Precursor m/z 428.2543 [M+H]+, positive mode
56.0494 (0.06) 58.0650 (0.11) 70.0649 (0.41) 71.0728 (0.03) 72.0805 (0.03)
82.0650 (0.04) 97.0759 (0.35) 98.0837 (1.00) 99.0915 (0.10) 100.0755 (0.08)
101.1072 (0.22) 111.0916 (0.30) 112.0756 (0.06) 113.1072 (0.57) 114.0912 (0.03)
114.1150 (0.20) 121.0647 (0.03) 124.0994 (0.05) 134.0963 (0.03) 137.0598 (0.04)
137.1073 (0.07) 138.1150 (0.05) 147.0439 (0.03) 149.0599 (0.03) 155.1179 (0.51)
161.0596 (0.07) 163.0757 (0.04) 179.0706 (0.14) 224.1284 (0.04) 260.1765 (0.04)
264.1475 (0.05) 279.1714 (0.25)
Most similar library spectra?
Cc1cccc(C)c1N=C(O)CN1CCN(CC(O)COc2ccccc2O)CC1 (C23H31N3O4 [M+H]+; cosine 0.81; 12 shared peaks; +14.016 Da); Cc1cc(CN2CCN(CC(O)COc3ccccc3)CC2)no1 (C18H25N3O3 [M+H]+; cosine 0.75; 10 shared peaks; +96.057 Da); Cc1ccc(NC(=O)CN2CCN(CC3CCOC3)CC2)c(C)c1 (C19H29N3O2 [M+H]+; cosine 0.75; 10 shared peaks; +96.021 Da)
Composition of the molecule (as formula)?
C24H33N3O4
What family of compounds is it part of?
Phenol ethers / Anisoles
What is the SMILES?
c1(OCC(O)CN2CCN(CC(=O)Nc3c(C)cccc3C)CC2)ccccc1OC
What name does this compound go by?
ranolazine
Which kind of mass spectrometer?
Orbitrap ID-X
Energy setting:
NCE 45
